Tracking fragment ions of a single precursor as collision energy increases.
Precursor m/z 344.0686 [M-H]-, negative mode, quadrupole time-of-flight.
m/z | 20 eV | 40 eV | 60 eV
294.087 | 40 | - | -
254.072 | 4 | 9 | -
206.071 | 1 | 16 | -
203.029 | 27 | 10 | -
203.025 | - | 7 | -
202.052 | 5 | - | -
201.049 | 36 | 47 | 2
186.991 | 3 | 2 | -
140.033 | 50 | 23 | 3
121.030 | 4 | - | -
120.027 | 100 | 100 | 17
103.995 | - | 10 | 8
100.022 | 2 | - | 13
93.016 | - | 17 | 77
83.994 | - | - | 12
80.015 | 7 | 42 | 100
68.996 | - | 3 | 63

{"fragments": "203.029 C10H7N2OS-; 201.049 C11H9N2S-; 140.033 C4H5F3NO-; 120.027 C4H4F2NO-; 103.995 C3F2NO-; 100.022 C4H6NS-; 93.016 C3H3F2O-; 68.996 CF3-", "formula": "C14H14F3N3O2S", "smiles": "C(=O)(CS(=O)Cc1ccc(-n2cccn2)cc1)NCC(F)(F)F"}
